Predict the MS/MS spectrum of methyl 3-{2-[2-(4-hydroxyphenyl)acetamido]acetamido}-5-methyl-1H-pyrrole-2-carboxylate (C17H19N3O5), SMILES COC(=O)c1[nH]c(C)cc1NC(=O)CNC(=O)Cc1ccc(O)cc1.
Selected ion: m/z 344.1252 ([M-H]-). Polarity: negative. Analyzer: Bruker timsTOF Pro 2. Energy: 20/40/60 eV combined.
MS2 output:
<pre>
m/z: 95.0621 Int.: 9 "C5H7N2-"
m/z: 105.0458 Int.: 4 "C6H5N2-"
m/z: 121.0414 Int.: 4 "C6H5N2O-"
m/z: 150.0677 Int.: 11 "C7H8N3O-"
m/z: 162.0438 Int.: 3 "C8H6N2O2-"
m/z: 178.0621 Int.: 75 "C8H8N3O2-"
m/z: 268.1090 Int.: 4 "C15H14N3O2-"
m/z: 312.0992 Int.: 100 "C16H14N3O4-"
m/z: 344.1247 Int.: 5 "C17H18N3O5-"
</pre>
Ion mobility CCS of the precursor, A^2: 171.5
